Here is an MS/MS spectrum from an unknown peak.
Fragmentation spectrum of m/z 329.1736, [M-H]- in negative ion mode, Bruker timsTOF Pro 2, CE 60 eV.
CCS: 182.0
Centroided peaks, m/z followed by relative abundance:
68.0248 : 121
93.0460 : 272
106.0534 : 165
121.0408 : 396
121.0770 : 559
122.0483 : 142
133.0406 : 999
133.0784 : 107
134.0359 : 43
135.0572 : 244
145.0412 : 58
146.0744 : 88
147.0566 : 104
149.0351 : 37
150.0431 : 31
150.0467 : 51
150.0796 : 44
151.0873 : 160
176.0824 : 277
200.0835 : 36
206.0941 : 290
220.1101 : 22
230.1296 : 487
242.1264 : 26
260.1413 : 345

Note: [M-H]- assumed; M = 329.1736 + 1.0073 = 330.1809 Da.
Formula: C16H22N6O2, +1.4 ppm, RDBE 9 (one of 36 candidates at 10 ppm).
Observed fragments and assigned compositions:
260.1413 C14H18N3O2-, loss of C2H3N3
230.1296 C13H16N3O-, loss of C3H5N3O
133.0406 C7H5N2O-, loss of C9H16N4O
121.0770 C7H9N2-, loss of C9H12N4O2
121.0408 C6H5N2O-, loss of C10H16N4O
Verdict: O=C(c1c[nH]nc1C1CCOCC1)N1CCCC(n2ccnn2)C1 (formula C16H22N6O2).
